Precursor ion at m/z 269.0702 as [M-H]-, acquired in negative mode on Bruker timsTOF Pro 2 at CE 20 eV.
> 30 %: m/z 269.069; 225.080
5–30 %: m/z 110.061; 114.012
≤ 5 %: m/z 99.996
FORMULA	C12H15ClN2O3
NAME	(2R)-1-(4-chloro-1-methyl-1H-pyrrole-2-carbonyl)piperidine-2-carboxylic acid
SMILES	C1(C(=O)O)CCCCN1C(=O)c1cc(Cl)cn1C
